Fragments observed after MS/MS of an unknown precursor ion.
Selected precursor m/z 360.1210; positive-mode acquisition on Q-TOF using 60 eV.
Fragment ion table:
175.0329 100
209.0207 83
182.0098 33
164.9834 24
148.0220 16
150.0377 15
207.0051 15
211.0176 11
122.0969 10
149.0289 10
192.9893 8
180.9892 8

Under [M+H]+, neutral M equals 360.1210 - 1.0073 = 359.1137 Da.
formula_candidates=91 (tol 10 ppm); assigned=C18H21N3OS2; error=+3.1 ppm; rdbe=10
Annotated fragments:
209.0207 C9H9N2S2+, loss of C9H13NO
207.0051 C9H7N2S2+, loss of C9H15NO
192.9893 C8H5N2S2+, loss of C10H17NO
180.9892 C7H5N2S2+, loss of C11H17NO
175.0329 C9H7N2S+, loss of C9H15NOS
150.0377 C8H8NS+, loss of C10H14N2OS
149.0289 C8H7NS+, loss of C10H15N2OS
122.0969 C8H12N+, loss of C10H10N2OS2
Likely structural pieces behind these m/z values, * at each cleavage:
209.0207 *Sc1ncnc2sc3c(c12)CCC3
207.0051 *Sc1ncnc2sc3c(c12)CCC3
175.0329 *c1ncnc2sc3c(c12)CCC3
Pretty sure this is N#CC1(CCCSc2ncnc3sc4c(c23)CCC4)CCOCC1 - formula checks out as C18H21N3OS2.
